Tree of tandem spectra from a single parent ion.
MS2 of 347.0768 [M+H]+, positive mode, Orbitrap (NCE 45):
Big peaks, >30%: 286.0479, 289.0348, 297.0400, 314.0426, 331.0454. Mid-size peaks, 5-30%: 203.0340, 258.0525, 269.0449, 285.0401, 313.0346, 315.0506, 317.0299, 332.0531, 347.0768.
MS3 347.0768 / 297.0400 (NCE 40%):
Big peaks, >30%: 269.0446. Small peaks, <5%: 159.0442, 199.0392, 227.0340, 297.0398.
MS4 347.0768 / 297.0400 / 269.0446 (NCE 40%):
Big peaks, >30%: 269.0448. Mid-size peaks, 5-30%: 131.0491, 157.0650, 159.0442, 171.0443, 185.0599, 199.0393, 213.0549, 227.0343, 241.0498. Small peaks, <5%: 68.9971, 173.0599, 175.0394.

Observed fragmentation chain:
C17H15O8+, minus CH6O2 gives C16H9O6+, minus CO gives C15H9O5+
Which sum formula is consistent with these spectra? C17H14O8. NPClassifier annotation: Shikimates and Phenylpropanoids / Flavonoids / Flavonols. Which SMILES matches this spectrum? COc1c(O)cc2oc(-c3ccc(O)c(O)c3)c(OC)c(=O)c2c1O. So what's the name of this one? Axillarin. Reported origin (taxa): Artemisia annua, Iva hayesiana, Iva axillaris, among others.
